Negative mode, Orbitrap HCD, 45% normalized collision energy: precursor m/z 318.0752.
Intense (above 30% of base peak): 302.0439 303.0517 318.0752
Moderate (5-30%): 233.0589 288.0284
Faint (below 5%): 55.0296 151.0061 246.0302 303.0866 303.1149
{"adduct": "[M-H]-", "formula": "C14H14ClN5O2", "smiles": "Cn1c(=O)c2c(nc(Nc3cccc(Cl)c3)n2C)n(C)c1=O"}
